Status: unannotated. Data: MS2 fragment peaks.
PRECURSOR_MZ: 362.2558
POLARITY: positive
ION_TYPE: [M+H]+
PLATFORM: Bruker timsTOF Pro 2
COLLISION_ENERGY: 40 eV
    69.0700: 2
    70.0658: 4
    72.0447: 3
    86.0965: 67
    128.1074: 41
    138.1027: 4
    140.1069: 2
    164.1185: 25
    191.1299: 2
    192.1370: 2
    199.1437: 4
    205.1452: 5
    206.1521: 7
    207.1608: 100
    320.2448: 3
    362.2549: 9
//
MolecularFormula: C19H31N5O2
Structure, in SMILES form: CCC(C)C(NC(C)=O)C(=O)N1CCn2c(C3CCCC3)nnc2C1C
